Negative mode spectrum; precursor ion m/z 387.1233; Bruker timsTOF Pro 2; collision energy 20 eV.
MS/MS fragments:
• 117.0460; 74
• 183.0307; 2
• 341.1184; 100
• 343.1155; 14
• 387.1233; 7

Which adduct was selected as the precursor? [M+HCOO]-. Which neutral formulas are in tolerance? C18H19ClN4O (+1.0 ppm), C15H20ClFN4O2 (-2.3 ppm), C14H25Cl2FN2O2 (-7.6 ppm); 74 CHNOPSFCl formulas within 10 ppm. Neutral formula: C18H19ClN4O. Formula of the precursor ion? C19H20ClN4O3-. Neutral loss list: CH2O2 (formic acid from the adduct) to 341.1184. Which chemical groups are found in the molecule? urea; benzene ring; imidazole; aryl chloride. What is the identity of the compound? 3-[3-(1H-1,3-benzodiazol-1-yl)propyl]-1-[(4-chlorophenyl)methyl]urea. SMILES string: O=C(NCCCn1cnc2ccccc21)NCc1ccc(Cl)cc1.
